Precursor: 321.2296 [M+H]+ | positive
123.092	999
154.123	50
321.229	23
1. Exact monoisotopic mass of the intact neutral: 320.2212
2. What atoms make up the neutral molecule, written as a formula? C17H28N4O2
3. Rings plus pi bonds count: 6
4. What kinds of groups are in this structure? amide; tertiary amine; morpholine; pyrazole
5. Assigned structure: Cc1nn(C)c(C)c1CNC(=O)C1COCCN1CC1CCC1
6. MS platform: Bruker timsTOF Pro 2
7. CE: stepped 20/40/60 eV
8. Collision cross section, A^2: 180.7
